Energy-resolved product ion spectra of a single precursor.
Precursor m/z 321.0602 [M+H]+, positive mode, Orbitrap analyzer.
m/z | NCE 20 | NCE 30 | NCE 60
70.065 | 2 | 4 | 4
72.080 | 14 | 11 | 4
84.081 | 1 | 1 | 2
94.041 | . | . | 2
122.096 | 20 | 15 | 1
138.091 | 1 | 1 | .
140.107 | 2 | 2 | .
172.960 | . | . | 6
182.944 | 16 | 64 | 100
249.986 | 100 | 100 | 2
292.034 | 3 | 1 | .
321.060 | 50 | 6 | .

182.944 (C7H4BrO+) becomes the base peak at high energy, while 249.986 (C11H9BrNO+) holds that role at low energy.
Interpreted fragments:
249.986 C11H9BrNO+; 182.944 C7H4BrO+; 122.096 C8H12N+; 72.080 C4H10N+
Which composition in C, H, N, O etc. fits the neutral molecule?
C15H17BrN2O
SMILES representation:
O=C(NCC#CCN1CCCC1)c1ccc(Br)cc1
